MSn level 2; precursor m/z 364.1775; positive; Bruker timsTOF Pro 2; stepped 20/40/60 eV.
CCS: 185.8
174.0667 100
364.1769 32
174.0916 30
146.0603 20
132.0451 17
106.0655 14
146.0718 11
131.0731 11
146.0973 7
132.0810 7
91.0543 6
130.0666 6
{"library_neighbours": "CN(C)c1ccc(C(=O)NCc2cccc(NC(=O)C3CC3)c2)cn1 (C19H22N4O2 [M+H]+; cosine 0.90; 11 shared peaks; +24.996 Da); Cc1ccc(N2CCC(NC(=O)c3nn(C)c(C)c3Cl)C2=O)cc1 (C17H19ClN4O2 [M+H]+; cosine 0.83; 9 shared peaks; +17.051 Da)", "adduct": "[M+H]+", "candidate_formulas": "C16H30Cl2F3N (-1.4 ppm), C20H21N5O2 (+1.9 ppm), C17H25ClF3N3 (+3.6 ppm), C16H27ClFN3O3 (-6.3 ppm), C17H31ClNO3P (-7.7 ppm); 57 CHNOPSFCl formulas within 10 ppm", "formula": "C20H21N5O2", "fragments": "174.0916 C11H12NO+; 174.0667 C9H8N3O+; 146.0603 C9H8NO+; 132.0451 C8H6NO+; 106.0655 C7H8N+", "smiles": "c1nc2c(cc1C(=O)NCc1cccc(NC(=O)C3CC3)c1)c(C)nn2C"}
